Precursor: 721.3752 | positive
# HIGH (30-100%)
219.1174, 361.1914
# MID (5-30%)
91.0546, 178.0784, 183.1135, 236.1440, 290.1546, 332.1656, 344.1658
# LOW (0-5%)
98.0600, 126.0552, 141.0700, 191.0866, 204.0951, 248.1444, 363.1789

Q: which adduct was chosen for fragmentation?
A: [2M+H]+
Q: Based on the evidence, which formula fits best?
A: C23H24N2O2
Q: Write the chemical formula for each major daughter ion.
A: 361.1914 C23H25N2O2+; 332.1656 C22H22NO2+; 219.1174 C17H15+
Q: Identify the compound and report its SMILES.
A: O=C1CCC(C(=O)NCC2CC3c4ccccc4C2c2ccccc23)CN1
Q: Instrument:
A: Bruker timsTOF Pro 2
Q: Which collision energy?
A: 60 eV
Q: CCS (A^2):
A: 270.3
